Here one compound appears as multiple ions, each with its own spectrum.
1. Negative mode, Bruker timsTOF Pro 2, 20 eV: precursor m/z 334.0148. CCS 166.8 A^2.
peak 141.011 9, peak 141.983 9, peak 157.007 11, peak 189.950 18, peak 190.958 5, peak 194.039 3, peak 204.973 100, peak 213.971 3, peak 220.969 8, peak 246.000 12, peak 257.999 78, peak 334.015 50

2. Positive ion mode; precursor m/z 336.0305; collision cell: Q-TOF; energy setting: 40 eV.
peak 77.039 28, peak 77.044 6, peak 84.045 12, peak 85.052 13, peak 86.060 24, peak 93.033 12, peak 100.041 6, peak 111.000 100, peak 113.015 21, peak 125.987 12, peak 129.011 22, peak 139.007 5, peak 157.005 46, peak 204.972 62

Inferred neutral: 335.0221 from 334.0148 as [M-H]-; 335.0232 from 336.0305 as [M+H]+
1. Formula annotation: C12H14ClNO6S
2. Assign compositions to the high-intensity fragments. from the [M-H]- precursor, 257.999 C10H9ClNO3S-; 246.000 C9H9ClNO3S-; 204.973 C7H6ClO3S-; 190.958 C6H4ClO3S-; 141.011 C7H6ClO-
3. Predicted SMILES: COc1cc(Cl)ccc1S(=O)(=O)N1CCOCC1C(=O)O
